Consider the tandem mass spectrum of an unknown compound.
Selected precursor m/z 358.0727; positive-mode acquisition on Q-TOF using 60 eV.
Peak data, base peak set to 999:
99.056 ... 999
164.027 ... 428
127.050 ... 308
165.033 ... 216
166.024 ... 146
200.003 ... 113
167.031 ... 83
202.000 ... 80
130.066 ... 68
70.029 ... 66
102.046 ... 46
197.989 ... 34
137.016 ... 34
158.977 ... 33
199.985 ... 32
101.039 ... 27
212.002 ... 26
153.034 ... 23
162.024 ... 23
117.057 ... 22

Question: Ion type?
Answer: [M+H]+
Question: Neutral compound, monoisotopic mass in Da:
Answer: 357.0647
Question: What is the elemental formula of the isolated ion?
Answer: C15H18Cl2N3O3+
Question: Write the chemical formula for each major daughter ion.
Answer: 200.003 C9H8Cl2N+, 197.989 C9H6Cl2N+, 164.027 C9H7ClN+, 137.016 C8H6Cl+, 127.050 C5H7N2O2+, 102.046 C8H6+, 99.056 C4H7N2O+, 70.029 C3H4NO+
Question: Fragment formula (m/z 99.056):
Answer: C4H7N2O+
Question: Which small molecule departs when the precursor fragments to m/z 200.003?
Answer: C6H10N2O3
Question: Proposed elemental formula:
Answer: C15H17Cl2N3O3
Question: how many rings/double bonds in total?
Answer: 8
Question: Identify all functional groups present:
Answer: imide, tertiary amine, urea, benzene ring, morpholine, aryl chloride
Question: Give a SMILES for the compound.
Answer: C1(c2ccc(Cl)c(Cl)c2)CN(CCN2C(=O)CNC2=O)CCO1
